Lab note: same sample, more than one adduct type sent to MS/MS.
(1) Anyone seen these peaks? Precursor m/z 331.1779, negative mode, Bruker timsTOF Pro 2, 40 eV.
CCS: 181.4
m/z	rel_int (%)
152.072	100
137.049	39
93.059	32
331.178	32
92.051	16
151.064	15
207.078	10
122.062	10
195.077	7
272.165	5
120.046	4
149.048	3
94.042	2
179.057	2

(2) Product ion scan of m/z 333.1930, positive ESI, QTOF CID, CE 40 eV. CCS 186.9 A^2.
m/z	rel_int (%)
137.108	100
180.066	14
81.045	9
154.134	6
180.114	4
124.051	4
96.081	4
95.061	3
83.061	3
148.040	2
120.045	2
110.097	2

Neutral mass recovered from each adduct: 332.1852 from 331.1779 as [M-H]-; 332.1857 from 333.1930 as [M+H]+.
Top-ranked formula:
C17H24N4O3
Fragment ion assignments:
from the [M-H]- precursor, 207.078 C10H11N2O3-; 152.072 C8H10NO2-; 122.062 C7H8NO-; 93.059 C6H7N-; 92.051 C6H6N-
In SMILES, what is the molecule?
COC(=O)c1c(C)[nH]c(C(=O)NCc2nccn2CC(C)C)c1C
Name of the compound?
methyl 2,4-dimethyl-5-({[1-(2-methylpropyl)-1H-imidazol-2-yl]methyl}carbamoyl)-1H-pyrrole-3-carboxylate
